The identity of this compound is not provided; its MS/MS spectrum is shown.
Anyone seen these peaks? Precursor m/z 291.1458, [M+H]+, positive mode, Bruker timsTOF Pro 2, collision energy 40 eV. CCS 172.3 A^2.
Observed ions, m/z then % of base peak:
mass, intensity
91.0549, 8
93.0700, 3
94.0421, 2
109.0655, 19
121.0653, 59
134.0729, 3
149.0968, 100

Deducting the [M+H]+ adduct from the precursor gives 291.1458 - 1.0073 = 290.1385 Da.
Tolerance 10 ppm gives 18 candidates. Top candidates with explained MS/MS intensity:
C11H19FN4O4 -1.8 ppm, 100%
C14H18N4O3 +2.2 ppm, 100%
C12H20F2N4S +2.9 ppm, 100%
Result: C14H18N4O3 (+2.2 ppm, RDBE 8). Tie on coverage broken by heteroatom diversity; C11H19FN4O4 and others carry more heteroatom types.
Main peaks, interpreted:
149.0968 C10H13O+, loss of C4H6N4O2
109.0655 C7H9O+, loss of C7H10N4O2
91.0549 C7H7+, loss of C7H12N4O3
Fragment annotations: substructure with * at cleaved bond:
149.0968 *C(C)(C)c1ccc(OC)cc1
109.0655 *c1ccc(OC)cc1
Hence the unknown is COc1ccc(C(C)(C)C(=O)NCc2n[nH]c(=O)[nH]2)cc1, corresponding to C14H18N4O3.
